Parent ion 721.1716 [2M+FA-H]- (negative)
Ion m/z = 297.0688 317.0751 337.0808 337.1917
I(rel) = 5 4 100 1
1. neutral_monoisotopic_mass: 338.0878
2. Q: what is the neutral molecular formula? C16H13F3N2O3
3. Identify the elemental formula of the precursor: C33H27F6N4O8-
4. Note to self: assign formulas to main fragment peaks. 337.0808 C16H12F3N2O3-
5. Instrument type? Bruker timsTOF Pro 2
6. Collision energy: stepped 20/40/60 eV
7. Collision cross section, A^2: 243.3
